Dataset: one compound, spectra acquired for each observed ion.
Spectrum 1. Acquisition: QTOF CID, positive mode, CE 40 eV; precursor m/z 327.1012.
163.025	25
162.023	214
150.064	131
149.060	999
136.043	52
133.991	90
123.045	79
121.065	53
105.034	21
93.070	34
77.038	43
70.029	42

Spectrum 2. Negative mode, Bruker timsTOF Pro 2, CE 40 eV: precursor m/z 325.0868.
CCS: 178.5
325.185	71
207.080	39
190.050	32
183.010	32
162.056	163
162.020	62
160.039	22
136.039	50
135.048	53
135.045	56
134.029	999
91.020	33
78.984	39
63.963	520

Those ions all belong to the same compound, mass 326.0939 from 327.1012 as [M+H]+, 326.0941 from 325.0868 as [M-H]-.
Candidate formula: C14H18N2O5S. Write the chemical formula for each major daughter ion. from the [M+H]+ precursor, 162.023 C5H8NO3S+, 149.060 C9H9O2+, 133.991 C3H4NO3S+, 123.045 C7H7O2+, 121.065 C8H9O+. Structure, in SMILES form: O=C(NCc1ccc2c(c1)OCCO2)N1CCS(=O)(=O)CC1.
